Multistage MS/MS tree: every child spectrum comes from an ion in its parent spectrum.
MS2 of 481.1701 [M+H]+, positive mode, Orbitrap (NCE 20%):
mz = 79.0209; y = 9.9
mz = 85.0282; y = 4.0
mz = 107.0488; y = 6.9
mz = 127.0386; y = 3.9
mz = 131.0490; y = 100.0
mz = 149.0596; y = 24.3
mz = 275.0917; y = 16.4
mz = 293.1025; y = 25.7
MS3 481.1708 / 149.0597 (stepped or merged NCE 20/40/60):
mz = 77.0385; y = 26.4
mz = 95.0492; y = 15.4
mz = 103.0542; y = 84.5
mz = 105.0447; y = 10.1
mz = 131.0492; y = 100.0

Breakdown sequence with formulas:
C23H29O11+, minus C14H20O9 gives C9H9O2+
Q: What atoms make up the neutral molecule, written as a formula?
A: C23H28O11
Q: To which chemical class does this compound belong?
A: Fatty Acyls / Fatty acyl glycosides
Q: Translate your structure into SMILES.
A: COC(=O)C1=CC(O)C(O)C(OC2OC(COC(=O)C=Cc3ccccc3)C(O)C(O)C2O)C1
